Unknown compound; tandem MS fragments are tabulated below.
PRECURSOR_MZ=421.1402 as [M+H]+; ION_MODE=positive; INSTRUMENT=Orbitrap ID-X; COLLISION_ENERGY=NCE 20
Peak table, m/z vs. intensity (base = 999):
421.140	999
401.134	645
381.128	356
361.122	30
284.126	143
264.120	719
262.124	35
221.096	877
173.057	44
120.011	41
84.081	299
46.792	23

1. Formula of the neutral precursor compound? C18H23F3N2O4S
2. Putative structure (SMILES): C(CC(=O)N1CCC(S(=O)(=O)CC(=O)NC)CC1)c1ccc(C(F)(F)F)cc1
